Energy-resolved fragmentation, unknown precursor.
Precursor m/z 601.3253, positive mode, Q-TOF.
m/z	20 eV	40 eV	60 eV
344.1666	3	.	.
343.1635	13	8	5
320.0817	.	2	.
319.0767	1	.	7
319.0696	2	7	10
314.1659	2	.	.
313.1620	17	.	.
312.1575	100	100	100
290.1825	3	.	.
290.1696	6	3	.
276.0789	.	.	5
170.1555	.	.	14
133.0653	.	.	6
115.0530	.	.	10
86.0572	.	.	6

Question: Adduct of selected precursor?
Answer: [2M+Na]+
Question: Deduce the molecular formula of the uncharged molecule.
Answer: C17H23NO3
Question: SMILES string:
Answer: CC1N(C(=O)c2ccccc2OC2CC2)CCOC1(C)C
